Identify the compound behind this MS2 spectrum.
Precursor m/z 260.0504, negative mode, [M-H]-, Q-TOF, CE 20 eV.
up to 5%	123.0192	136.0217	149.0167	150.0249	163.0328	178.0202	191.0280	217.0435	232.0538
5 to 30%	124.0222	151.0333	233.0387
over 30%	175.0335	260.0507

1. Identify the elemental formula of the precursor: C12H10N3O2S-
2. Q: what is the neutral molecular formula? C12H11N3O2S
3. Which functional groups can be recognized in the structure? amide, nitrile, thiophene
4. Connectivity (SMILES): Cc1cc(C(=O)Nc2sc(C)c(C)c2C#N)on1
